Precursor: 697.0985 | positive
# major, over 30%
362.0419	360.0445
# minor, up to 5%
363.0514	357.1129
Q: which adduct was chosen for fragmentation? [2M+Na]+
What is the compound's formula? C16H16ClNO3S
MS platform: Bruker timsTOF Pro 2
Which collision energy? 20 eV
Collision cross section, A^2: 258.9
